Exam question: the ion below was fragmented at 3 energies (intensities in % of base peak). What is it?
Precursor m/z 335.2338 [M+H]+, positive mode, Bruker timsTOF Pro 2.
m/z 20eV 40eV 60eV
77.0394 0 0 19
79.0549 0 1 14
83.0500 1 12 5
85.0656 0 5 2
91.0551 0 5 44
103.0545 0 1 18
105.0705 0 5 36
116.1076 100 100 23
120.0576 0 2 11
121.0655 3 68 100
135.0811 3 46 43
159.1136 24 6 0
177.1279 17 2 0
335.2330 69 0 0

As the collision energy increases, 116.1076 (C6H14NO+) gives way to 121.0655 (C8H9O+) as the dominant ion.
FRAGMENTS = 177.1279 C12H17O+; 159.1136 C7H15N2O2+; 121.0655 C8H9O+; 120.0576 C8H8O+; 116.1076 C6H14NO+; 105.0705 C8H9+; 103.0545 C8H7+; 91.0551 C7H7+
FORMULA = C19H30N2O3
SMILES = COc1cccc(C(NC(=O)N(C)CC2CCOC2)C(C)(C)C)c1
NAME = 1-[1-(3-methoxyphenyl)-2,2-dimethylpropyl]-3-methyl-3-[(oxolan-3-yl)methyl]urea
